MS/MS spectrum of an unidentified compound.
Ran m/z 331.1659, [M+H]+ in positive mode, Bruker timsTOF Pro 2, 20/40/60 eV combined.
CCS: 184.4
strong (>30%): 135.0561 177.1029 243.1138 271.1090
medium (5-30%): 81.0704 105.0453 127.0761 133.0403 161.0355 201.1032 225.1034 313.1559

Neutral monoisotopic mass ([M+H]+): 331.1659 - 1.0073 = 330.1586 Da
A 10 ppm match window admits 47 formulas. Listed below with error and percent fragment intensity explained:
C11H22N8O2S -0.1 ppm, 88%
C18H22N2O4 +2.0 ppm, 100%
C13H23ClN6O2 +4.6 ppm, 86%
C12H23N6O3P +5.1 ppm, 91%
C11H19FN8O3 +6.7 ppm, 92%
Top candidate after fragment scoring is C18H22N2O4 at +2.0 ppm with RDBE 9.
Interpretation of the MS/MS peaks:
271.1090 C15H15N2O3+, loss of C3H8O
243.1138 C14H15N2O2+, loss of C4H8O2
177.1029 C10H13N2O+, loss of C8H10O3
135.0561 C7H7N2O+, loss of C11H16O3
105.0453 C6H5N2+, loss of C12H18O4
Fragment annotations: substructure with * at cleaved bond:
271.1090 *c1ccc(C#N)cc1NC(=O)CC1(C(=O)O)CCCC1
243.1138 *Oc1ccc(C#N)cc1NC(=O)CC1(*)CCCC1
177.1029 *Nc1cc(C#N)ccc1OC(C)C
135.0561 *Nc1cc(C#N)ccc1O*
We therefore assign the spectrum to CC(C)Oc1ccc(C#N)cc1NC(=O)CC1(C(=O)O)CCCC1, a compound of formula C18H22N2O4.
